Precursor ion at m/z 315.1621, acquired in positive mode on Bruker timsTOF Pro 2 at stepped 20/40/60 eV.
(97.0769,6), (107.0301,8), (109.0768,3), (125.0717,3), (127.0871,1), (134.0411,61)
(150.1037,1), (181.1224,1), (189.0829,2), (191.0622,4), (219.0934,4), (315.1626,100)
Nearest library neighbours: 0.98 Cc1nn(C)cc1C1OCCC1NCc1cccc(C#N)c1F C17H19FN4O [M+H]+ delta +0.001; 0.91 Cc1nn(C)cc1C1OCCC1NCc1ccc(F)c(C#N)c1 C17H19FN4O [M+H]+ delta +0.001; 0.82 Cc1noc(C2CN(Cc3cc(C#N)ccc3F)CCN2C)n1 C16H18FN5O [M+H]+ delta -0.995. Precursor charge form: [M+H]+. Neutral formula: C17H19FN4O. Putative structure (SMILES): Cc1nn(C)cc1C1OCCC1NCc1cc(C#N)ccc1F. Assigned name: 3-({[(2R,3S)-2-(1,3-dimethyl-1H-pyrazol-4-yl)oxolan-3-yl]amino}methyl)-4-fluorobenzonitrile.
